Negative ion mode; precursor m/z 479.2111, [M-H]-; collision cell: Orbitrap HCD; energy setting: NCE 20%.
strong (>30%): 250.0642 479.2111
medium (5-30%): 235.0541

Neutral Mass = 480.2195
Candidate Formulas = C17H32N6O10 (+0.8 ppm), C19H29FN10O2S (+0.8 ppm), C26H32N4O3S (-2.4 ppm), C22H33F4N2O3P (+3.9 ppm); 116 CHNOPSFCl formulas within 5 ppm
Formula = C26H32N4O3S
Smiles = Cc1cc(C)c(NC(=O)C2CCN(S(=O)(=O)c3c(C)nn(-c4ccccc4)c3C)CC2)c(C)c1
Name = 1-[(3,5-DIMETHYL-1-PHENYL-1H-PYRAZOL-4-YL)SULFONYL]-N-(2,4,6-TRIMETHYLPHENYL)PIPERIDINE-4-CARBOXAMIDE
